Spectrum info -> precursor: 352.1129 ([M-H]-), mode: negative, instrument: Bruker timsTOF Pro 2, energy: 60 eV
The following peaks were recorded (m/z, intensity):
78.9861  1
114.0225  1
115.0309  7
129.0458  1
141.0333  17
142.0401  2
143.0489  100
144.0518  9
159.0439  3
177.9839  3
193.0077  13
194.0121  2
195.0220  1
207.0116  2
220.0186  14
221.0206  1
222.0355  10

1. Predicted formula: C19H19N3O2S
2. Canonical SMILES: CS(=O)(=O)c1ccc2ncnc(NC3CCCc4ccccc43)c2c1
